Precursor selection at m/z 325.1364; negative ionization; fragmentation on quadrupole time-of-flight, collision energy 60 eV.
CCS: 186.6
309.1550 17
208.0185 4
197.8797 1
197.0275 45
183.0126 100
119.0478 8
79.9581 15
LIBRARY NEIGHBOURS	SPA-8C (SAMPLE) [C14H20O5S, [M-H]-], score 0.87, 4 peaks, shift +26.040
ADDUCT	[M-H]-
NEUTRAL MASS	326.1442
FORMULA	C16H20F2N2O3
GROUPS	alcohol; urea; benzene ring; furan
SMILES	Cc1c(C(C)NC(=O)N(CCO)CC(F)F)oc2ccccc12
NAME	3-(2,2-difluoroethyl)-3-(2-hydroxyethyl)-1-[(1S)-1-(3-methyl-1-benzofuran-2-yl)ethyl]urea
